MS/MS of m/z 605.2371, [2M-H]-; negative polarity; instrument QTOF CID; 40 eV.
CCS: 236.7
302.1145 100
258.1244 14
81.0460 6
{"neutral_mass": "303.1219", "formula": "C15H17N3O4", "rdbe": "9", "smiles": "COc1cc(C(=O)O)ccc1CCNC(=O)c1ccnn1C"}
